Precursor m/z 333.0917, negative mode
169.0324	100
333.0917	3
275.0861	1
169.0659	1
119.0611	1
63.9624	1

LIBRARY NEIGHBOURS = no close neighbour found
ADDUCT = [M-H]-
CANDIDATE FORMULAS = C16H18N2O4S (+0.7 ppm), C14H20FO6P (+2.5 ppm), C13H22ClF3O2S (+2.6 ppm), C17H11FN6O (+3.4 ppm); 47 CHNOPSFCl formulas within 5 ppm
FORMULA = C16H18N2O4S
SMILES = CCc1ccccc1S(=O)(=O)N(CC(=O)O)Cc1cccnc1
INSTRUMENT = Orbitrap ID-X
COLLISION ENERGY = NCE 20
